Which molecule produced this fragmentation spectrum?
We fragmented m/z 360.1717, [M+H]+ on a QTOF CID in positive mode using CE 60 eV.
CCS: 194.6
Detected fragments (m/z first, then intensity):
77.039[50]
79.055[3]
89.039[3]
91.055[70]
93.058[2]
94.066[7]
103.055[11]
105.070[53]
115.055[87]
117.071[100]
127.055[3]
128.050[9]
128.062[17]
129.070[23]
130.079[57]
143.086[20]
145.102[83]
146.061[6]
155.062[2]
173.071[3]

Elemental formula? C22H21N3O2. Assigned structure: CC1(C)CC(NC(=O)c2ccc(=O)n(-c3ccccc3)n2)c2ccccc21.
